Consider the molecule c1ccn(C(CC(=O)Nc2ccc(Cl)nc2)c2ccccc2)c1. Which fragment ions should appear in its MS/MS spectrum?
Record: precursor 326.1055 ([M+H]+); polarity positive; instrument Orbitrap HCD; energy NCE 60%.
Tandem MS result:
mass <- c(217.0529, 156.0807, 155.0006, 139.0057, 137.0345, 135.0439, 131.0490, 130.0054, 129.0698, 129.0213, 127.0057, 111.9948, 105.0698, 103.0542, 95.0490, 94.0650, 79.0541, 68.0494)
ab <- c(42, 39, 52, 29, 22, 15, 4, 5, 8, 4, 16, 3, 100, 7, 2, 4, 7, 12)
